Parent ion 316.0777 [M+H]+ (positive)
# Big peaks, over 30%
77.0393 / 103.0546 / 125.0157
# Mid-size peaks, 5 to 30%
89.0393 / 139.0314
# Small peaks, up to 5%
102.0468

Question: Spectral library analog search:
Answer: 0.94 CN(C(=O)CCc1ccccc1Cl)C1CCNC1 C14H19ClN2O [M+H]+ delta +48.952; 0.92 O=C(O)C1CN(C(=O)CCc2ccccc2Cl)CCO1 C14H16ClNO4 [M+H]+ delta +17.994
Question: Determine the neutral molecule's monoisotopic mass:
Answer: 315.0696
Question: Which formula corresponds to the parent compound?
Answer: C14H18ClNO3S
Question: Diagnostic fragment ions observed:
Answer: 125.0157 = chlorobenzyl; 77.0393 = phenyl
Question: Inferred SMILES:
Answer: C1(NC(=O)CCc2ccccc2Cl)CCS(=O)(=O)C1C
Question: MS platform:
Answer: Bruker timsTOF Pro 2
Question: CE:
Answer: 60 eV
Question: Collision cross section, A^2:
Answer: 169.1
